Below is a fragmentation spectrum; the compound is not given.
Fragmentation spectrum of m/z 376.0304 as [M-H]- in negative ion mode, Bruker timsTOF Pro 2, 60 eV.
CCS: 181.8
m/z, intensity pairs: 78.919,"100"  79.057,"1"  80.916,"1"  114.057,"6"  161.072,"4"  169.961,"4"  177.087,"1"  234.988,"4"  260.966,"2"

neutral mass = 377.0375
diagnostic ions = 78.919 = bromide
formula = C16H16BrN3O3
smiles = Cc1c(C(=O)N2CCCC2C(=O)O)cnn1-c1ccc(Br)cc1
